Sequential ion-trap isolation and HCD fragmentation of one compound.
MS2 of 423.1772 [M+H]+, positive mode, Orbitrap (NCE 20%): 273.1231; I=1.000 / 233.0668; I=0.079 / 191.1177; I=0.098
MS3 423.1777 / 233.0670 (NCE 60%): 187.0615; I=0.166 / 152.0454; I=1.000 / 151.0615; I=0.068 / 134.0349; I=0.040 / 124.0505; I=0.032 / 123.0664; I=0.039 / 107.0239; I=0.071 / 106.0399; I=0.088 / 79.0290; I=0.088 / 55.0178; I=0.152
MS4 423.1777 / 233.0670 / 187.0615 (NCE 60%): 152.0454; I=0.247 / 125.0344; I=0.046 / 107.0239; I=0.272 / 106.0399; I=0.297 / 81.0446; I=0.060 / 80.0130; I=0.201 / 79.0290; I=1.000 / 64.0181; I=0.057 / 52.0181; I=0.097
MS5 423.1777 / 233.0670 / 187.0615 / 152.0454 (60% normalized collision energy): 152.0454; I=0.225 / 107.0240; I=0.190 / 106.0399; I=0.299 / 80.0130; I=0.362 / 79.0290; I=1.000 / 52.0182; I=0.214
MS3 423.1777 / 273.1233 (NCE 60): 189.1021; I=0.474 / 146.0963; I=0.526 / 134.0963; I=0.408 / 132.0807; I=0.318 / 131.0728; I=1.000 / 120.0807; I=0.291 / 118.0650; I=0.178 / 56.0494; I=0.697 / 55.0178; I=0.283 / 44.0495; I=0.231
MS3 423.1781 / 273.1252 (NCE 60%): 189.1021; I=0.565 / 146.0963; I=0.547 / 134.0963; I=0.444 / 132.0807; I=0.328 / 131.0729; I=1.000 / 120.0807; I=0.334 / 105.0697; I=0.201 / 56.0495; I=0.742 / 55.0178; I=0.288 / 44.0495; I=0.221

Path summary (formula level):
C21H23N6O4+, minus C11H14N2O gives C10H9N4O3+, minus CH2O2 gives C9H7N4O+
C21H23N6O4+, minus C6H6N4O gives C15H17N2O3+
C21H23N6O4+, minus C6H6N4O gives C15H17N2O3+
Formula: C21H22N6O4
Smiles: Cc1ccc(N2CCN(C(=O)CCC(=O)Nc3ccc4[nH]c(=O)[nH]c4n3)CC2=O)cc1
